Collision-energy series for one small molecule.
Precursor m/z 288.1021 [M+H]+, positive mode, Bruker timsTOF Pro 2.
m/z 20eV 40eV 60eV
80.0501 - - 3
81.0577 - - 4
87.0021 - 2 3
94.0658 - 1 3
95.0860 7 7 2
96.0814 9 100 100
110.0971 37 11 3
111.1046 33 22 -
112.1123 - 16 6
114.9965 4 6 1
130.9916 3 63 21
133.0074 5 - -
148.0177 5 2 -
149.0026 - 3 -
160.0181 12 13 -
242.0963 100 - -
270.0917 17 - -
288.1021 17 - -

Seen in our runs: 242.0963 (C10H16N3O2S+) tops the low-energy scan, 96.0814 (C6H10N+) tops the high-energy scan.
1. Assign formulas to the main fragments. 270.0917 C11H16N3O3S+; 242.0963 C10H16N3O2S+; 160.0181 C4H6N3O2S+; 130.9916 C3H3N2O2S+; 112.1123 C7H14N+; 111.1046 C7H13N+; 110.0971 C7H12N+; 96.0814 C6H10N+
2. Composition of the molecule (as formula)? C11H17N3O4S
3. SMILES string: CC(C)C1(C(=O)O)CCN(S(=O)(=O)c2c[nH]cn2)C1
